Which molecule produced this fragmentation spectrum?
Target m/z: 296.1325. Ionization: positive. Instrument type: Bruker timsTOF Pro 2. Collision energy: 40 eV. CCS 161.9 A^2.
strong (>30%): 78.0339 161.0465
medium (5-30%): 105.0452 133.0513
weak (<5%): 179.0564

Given [M+H]+, one obtains M = 296.1325 - 1.0073 = 295.1252 Da.
Of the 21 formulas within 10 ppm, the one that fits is C13H15F2N5O (+2.6 ppm, RDBE 8).
Here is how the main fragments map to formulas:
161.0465 C7H5N4O+, loss of C6H11F2N
133.0513 C6H5N4+, loss of C7H11F2NO
78.0339 C5H4N+, loss of C8H12F2N4O
Fragment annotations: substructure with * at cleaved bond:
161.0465 *C(=O)c1ccnc2c1nnn2C
133.0513 *c1ccnc2c1nnn2C
Everything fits 2-(difluoromethyl)-1-{3-methyl-3H-[1,2,3]triazolo[4,5-b]pyridine-7-carbonyl}piperidine, C13H15F2N5O, SMILES Cn1nnc2c(C(=O)N3CCCCC3C(F)F)ccnc21.
